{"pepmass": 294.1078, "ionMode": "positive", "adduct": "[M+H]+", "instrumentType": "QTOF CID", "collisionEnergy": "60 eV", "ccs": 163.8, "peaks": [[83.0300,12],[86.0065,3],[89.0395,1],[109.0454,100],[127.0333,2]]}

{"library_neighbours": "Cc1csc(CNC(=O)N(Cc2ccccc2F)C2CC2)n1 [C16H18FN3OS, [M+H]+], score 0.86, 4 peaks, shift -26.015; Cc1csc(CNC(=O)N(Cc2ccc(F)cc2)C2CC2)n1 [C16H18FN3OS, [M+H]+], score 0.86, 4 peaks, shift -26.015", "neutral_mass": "293.0998", "formula": "C14H16FN3OS", "diagnostic_ions": "109.0454 = fluorobenzyl", "smiles": "CN(CC(=O)N(C)c1nccs1)Cc1cccc(F)c1"}
